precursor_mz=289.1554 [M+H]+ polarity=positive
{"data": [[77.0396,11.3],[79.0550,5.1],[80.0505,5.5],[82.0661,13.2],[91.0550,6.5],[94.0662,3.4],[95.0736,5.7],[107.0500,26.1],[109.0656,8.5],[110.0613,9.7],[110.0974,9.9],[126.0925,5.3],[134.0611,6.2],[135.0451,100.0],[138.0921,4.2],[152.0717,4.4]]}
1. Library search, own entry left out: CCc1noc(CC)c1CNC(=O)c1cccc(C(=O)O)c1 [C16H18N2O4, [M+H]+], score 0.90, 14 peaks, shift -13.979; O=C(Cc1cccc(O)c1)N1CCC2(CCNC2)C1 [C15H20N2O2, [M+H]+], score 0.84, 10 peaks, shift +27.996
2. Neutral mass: 288.1474
3. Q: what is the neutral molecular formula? C16H20N2O3
4. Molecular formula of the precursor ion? C16H21N2O3+
5. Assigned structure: CCc1noc(CC)c1CNC(=O)c1ccc(O)cc1C
6. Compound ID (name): N-[(3,5-diethyl-1,2-oxazol-4-yl)methyl]-4-hydroxy-2-methylbenzamide
7. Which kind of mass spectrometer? Bruker timsTOF Pro 2
8. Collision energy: 40 eV
9. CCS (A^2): 172.2
